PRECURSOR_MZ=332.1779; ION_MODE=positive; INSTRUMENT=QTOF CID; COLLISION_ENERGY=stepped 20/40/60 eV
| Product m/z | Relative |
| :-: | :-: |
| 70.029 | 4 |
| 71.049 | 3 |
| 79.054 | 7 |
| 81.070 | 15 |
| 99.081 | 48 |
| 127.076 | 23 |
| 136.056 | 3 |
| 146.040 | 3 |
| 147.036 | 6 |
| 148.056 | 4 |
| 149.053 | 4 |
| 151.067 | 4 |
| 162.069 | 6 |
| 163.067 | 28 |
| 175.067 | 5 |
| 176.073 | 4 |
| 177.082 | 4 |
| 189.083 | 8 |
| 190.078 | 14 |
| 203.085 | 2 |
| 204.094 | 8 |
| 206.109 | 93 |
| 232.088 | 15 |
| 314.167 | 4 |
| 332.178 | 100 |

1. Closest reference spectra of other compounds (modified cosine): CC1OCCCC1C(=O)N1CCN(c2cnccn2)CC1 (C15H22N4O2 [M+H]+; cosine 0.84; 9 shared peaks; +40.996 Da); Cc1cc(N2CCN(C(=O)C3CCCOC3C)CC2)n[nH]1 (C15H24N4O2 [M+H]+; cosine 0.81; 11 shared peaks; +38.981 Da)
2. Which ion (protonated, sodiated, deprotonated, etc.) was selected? [M+H]+
3. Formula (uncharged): C18H22FN3O2
4. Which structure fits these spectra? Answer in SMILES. CC1OCCCC1C(=O)N1CCN(c2cccc(F)c2C#N)CC1
5. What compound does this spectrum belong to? 2-fluoro-6-{4-[(2S,3S)-2-methyloxane-3-carbonyl]piperazin-1-yl}benzonitrile
